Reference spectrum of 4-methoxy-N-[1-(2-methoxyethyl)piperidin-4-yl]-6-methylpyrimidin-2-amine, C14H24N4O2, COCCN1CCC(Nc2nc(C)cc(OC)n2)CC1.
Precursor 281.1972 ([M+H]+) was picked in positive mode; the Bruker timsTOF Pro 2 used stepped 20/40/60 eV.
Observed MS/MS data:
strong (>30%): 142.123 [C8H16NO+] 281.198 [C14H25N4O2+]
medium (5-30%): 84.081 [C5H10N+] 88.076 [C4H10NO+] 110.097 [C7H12N+] 140.083 [C6H10N3O+] 178.098 [C9H12N3O+] 206.129 [C11H16N3O+]
weak (<5%): 82.065 [C5H8N+] 98.097 [C6H12N+] 114.092 [C6H12NO+] 123.056 [C6H7N2O+] 140.108 [C8H14NO+] 152.082 [C7H10N3O+]
